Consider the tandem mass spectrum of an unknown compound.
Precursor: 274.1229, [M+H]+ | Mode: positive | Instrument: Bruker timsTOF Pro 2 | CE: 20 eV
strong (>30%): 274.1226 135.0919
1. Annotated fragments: 135.0919 C8H11N2+
2. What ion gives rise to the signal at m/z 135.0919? C8H11N2+
3. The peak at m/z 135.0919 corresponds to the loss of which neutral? C3H9NO3S
4. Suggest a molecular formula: C11H19N3O3S
5. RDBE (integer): 4
6. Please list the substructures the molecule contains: methoxy; sulfonamide; imidazole
7. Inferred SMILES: S(=O)(=O)(CCOC)NCc1cn2c(n1)CCCC2
